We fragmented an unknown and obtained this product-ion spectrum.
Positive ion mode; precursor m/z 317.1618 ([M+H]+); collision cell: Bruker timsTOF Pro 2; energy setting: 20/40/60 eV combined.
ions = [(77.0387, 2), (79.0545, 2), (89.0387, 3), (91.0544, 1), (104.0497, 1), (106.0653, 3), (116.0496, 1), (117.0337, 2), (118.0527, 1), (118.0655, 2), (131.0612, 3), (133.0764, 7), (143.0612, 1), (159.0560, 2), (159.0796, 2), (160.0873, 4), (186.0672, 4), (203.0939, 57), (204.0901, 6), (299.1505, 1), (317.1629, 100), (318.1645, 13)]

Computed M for [M+H]+: 317.1618 - 1.0073 = 316.1545
Only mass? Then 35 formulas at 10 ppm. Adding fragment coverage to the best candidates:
C16H20N4O3 +3.1 ppm, 89%
C14H17FN8 -4.7 ppm, 88%
C9H17FN10O2 +8.0 ppm, 87%
The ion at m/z 299.1505 discriminates the candidates: C16H20N4O3 gives C16H19N4O2+, while C14H17FN8 offers no subformula.
The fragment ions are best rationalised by C16H20N4O3 (delta +3.1 ppm, RDBE 9).
Formulas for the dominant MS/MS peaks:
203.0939 C10H11N4O+, loss of C6H10O2
186.0672 C10H8N3O+, loss of C6H13NO2
160.0873 C9H10N3+, loss of C7H11NO3
106.0653 C7H8N+, loss of C9H13N3O3
89.0387 C7H5+, loss of C9H16N4O3
These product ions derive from Cc1cc(C(=O)NC2(CO)CCOCC2)ccc1-n1cncn1, molecular formula C16H20N4O3.
